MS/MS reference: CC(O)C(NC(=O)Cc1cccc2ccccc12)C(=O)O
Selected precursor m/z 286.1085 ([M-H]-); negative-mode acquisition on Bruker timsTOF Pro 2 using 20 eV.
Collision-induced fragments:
| m/z | rel. int. | ion |
|---|---|---|
| 74.025 | 44 | C2H4NO2- |
| 118.051 | 100 | C4H8NO3- |
| 141.071 | 6 | C11H9- |
| 167.049 | 4 | C12H7O- |
| 198.092 | 6 | C13H12NO- |
| 224.071 | 10 | C14H10NO2- |
| 242.083 | 41 | C14H12NO3- |
| 286.109 | 18 | C16H16NO4- |
CCS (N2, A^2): 171.2
